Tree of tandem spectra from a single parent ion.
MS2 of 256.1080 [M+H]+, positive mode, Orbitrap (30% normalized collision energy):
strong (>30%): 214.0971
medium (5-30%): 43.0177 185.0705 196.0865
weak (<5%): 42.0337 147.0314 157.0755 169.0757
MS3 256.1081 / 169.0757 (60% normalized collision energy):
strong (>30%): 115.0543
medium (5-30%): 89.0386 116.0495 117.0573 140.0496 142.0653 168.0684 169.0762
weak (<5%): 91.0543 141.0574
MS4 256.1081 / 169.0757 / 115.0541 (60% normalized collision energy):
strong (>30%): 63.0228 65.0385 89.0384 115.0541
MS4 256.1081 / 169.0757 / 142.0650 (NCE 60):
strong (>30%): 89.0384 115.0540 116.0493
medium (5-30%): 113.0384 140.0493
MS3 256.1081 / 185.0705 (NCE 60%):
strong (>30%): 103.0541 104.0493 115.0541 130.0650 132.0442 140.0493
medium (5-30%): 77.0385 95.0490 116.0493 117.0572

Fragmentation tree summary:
C14H14N3O2+, minus C3H5NO2 gives C11H9N2+, minus C2H2N2 gives C9H7+
C14H14N3O2+, minus C3H5NO2 gives C11H9N2+, minus CHN gives C10H8N+
C14H14N3O2+, minus C3H5NO gives C11H9N2O+
FORMULA	C14H13N3O2
SMILES	CC(=O)N1CC(C#N)C2(C1)C(=O)Nc1ccccc12
